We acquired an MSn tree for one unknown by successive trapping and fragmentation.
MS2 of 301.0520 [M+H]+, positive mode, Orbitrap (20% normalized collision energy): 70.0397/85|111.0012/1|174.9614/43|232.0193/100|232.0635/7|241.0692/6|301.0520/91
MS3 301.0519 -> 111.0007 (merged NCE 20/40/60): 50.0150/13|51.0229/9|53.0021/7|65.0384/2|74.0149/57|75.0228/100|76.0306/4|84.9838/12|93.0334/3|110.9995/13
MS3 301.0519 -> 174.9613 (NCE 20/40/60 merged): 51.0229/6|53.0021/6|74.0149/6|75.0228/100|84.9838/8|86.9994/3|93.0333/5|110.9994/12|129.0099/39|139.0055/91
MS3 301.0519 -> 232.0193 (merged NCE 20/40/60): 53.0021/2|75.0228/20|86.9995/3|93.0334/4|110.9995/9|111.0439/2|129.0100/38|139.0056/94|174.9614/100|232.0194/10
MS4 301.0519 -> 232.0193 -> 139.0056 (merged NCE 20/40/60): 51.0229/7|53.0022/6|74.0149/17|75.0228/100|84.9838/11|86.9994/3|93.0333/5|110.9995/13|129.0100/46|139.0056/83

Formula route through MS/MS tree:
C11H14ClN4O2S+ -(C5H10N4)-> C6H4ClO2S+
C11H14ClN4O2S+ -(C2H3N3)-> C9H11ClNO2S+
FORMULA: C11H13ClN4O2S
SMILES: CC(CNS(=O)(=O)c1ccc(Cl)cc1)n1cncn1
